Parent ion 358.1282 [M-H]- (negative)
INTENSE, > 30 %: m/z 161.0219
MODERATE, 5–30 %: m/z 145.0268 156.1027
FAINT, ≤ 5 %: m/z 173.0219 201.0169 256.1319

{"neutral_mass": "359.1344", "candidate_formulas": "C11H24F2N5O2PS (-0.5 ppm), C17H20F3NO4 (+2.9 ppm), C17H26FNO2S2 (-9.5 ppm); 71 CHNOPSFCl formulas within 10 ppm", "formula": "C17H20F3NO4", "fragments": "201.0169 C9H4F3O2-; 173.0219 C8H4F3O-; 161.0219 C7H4F3O-; 156.1027 C8H14NO2-; 145.0268 C7H4F3-", "smiles": "C(CC(=O)O)C1CCCN(C(=O)COc2cccc(C(F)(F)F)c2)C1", "instrument": "Bruker timsTOF Pro 2", "collision_energy": "40 eV", "ccs": "191.6"}
